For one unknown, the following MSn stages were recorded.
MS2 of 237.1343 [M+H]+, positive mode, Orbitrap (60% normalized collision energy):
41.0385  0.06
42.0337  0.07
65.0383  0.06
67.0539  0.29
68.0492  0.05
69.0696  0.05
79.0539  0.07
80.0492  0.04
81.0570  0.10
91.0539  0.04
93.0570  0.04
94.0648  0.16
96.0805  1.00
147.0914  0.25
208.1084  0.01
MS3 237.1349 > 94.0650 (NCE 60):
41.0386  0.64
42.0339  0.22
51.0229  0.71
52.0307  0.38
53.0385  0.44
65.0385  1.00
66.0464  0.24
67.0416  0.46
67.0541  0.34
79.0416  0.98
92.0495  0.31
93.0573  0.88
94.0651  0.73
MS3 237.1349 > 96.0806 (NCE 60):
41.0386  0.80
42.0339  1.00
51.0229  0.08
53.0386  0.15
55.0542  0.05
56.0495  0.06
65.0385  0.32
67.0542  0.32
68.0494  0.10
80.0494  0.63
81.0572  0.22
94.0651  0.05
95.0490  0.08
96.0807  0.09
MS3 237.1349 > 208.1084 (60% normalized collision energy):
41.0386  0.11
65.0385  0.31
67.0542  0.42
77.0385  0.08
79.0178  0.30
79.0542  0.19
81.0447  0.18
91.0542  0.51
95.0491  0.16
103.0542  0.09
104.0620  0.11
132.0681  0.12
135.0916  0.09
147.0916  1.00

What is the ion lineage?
C11H17N4O2+ -(C5H9N3O2)-> C6H8N+
C11H17N4O2+ -(C5H7N3O2)-> C6H10N+
C11H17N4O2+ -(CH3N)-> C10H14N3O2+
1. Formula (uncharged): C11H16N4O2
2. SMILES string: NC(=O)c1cc2n(n1)CC1(CCNCC1)OC2
